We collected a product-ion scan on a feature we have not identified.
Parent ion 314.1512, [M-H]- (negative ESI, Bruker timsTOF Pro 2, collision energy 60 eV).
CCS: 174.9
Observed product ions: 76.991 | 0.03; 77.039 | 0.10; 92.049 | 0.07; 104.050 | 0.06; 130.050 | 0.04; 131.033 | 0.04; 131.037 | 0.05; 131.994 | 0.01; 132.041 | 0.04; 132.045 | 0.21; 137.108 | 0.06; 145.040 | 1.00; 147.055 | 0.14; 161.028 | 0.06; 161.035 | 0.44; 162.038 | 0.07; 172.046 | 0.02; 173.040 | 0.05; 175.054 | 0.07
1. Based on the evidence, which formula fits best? C17H21N3O3
2. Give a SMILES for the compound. CC(C)(CNC(=O)Cn1c(=O)[nH]c(=O)c2ccccc21)C1CC1
3. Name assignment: N-(2-cyclopropyl-2-methylpropyl)-2-(2,4-dioxo-1,2,3,4-tetrahydroquinazolin-1-yl)acetamide
